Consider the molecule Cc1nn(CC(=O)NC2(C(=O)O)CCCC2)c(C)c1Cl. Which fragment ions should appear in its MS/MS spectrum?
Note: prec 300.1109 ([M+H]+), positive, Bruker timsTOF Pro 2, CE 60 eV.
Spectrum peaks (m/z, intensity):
75.000 32
77.039 111
79.054 36
80.050 132
81.058 124
84.082 62
96.081 46
102.011 232
107.061 50
108.068 22
116.027 164
143.037 999
Ion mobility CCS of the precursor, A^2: 167.6
